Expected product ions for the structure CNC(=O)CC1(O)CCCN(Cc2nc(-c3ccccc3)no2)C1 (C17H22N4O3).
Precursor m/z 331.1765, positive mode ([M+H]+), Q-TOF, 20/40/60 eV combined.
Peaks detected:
mz_values: [185.129, 167.119, 112.076, 136.077, 96.081, 331.177, 124.076, 222.107]
intensity_values: [100, 33, 21, 19, 16, 11, 10, 7]
ann: ["C9H17N2O2+", "C9H15N2O+", "C6H10NO+", "C8H10NO+", "C6H10N+", "C17H23N4O3+", "C7H10NO+", null]
